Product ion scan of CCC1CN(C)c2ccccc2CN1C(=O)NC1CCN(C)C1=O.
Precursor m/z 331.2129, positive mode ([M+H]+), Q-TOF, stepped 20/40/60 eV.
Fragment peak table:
**high, above 30% of base peak** 191.155 [C12H19N2+]
**mid, 5-30%** 174.128 [C12H16N+] / 217.134 [C13H17N2O+] / 134.097 [C9H12N+] / 120.081 [C8H10N+] / 122.097 [C8H12N+] / 159.101 / 121.089 [C8H11N+] / 144.081 [C10H10N+] / 132.081 [C9H10N+] / 145.085 / 162.123
**low, below 5%** 158.097 [C11H12N+] / 118.066 [C8H8N+] / 210.124 [C10H16N3O2+] / 91.055 [C7H7+] / 107.073 [C7H9N+] / 70.065 [C4H8N+]
CCS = 175.3
